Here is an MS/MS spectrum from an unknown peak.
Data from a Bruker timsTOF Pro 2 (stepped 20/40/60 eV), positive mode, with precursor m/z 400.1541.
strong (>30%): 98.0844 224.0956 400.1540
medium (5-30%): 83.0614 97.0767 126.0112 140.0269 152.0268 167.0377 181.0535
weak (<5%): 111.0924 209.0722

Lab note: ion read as [M+H]+, so M = 400.1541 - 1.0073 = 399.1468 Da.
Of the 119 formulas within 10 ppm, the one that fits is C20H22ClN5O2 (+1.6 ppm, RDBE 12).
How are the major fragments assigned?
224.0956 C11H15ClN3+, loss of C9H8N2O2
181.0535 C9H10ClN2+, loss of C11H13N3O2
167.0377 C8H8ClN2+, loss of C12H15N3O2
152.0268 C8H7ClN+, loss of C12H16N4O2
140.0269 C7H7ClN+, loss of C13H16N4O2
126.0112 C6H5ClN+, loss of C14H18N4O2
98.0844 C5H10N2+, loss of C15H13ClN3O2
97.0767 C5H9N2+, loss of C15H14ClN3O2
83.0614 C4H7N2+, loss of C16H16ClN3O2
This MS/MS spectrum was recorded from COc1ccc(-c2noc(CN3CCN(Cc4ncccc4Cl)CC3)n2)cc1, which has the formula C20H22ClN5O2.
